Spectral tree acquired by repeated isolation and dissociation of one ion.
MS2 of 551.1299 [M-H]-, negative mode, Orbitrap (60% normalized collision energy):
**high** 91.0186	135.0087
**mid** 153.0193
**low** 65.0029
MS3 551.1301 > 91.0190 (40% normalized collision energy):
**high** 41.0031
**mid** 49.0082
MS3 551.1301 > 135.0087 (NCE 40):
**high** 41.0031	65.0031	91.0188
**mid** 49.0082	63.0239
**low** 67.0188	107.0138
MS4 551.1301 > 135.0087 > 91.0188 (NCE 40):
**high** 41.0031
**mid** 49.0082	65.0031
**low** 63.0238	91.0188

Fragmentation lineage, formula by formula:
C28H22ClF2N4O4- -(C22H19ClF2N4O3)-> C6H3O-
C28H22ClF2N4O4- -(C21H19ClF2N4O)-> C7H3O3- -(CO2)-> C6H3O-
1. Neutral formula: C28H23ClF2N4O4
2. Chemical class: Benzene and substituted derivatives / Anilides
3. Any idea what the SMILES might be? Cc1cnc(Cl)nc1-c1ccc(N(Cc2ccc(CNC(=O)C(F)F)cc2)C(=O)c2ccc(O)cc2O)cc1
